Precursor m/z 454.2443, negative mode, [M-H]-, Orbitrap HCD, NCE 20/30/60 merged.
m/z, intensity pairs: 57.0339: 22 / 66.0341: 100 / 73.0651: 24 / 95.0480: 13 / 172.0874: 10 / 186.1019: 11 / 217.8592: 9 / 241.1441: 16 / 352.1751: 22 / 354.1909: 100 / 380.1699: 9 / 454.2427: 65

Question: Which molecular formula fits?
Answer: C24H33N5O4
Question: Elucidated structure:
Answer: Cc1cc(N2CCN(C3CC(C(=O)O)N(C(=O)OC(C)(C)C)C3)CC2)n(-c2ccccc2)n1
